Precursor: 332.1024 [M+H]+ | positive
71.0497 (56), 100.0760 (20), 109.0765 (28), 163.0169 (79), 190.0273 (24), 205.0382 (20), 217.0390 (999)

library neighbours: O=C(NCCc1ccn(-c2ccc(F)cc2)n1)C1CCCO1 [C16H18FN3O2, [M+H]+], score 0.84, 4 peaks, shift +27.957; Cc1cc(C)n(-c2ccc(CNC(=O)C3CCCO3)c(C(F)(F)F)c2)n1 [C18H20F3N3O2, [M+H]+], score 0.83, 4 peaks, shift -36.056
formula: C14H13F4N3O2
name: 1-[(2S,3S)-2-{3-[5-fluoro-2-(trifluoromethyl)phenyl]-1,2,4-oxadiazol-5-yl}oxolan-3-yl]methanamine
smiles: NCC1CCOC1c1nc(-c2cc(F)ccc2C(F)(F)F)no1
instrument: Bruker timsTOF Pro 2
collision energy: 40 eV
ccs: 178.3
